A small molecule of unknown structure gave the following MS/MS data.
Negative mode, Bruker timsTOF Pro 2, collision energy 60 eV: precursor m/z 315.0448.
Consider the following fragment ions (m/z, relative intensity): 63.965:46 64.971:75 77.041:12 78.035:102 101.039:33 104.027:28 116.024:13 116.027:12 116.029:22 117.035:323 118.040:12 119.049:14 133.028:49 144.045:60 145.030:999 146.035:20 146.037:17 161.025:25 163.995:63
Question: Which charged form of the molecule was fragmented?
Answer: [M-H]-
Question: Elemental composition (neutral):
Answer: C15H12N2O4S
Question: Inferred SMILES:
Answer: c1cc(CNS(=O)(=O)c2ccc3oc(=O)ccc3c2)ccn1
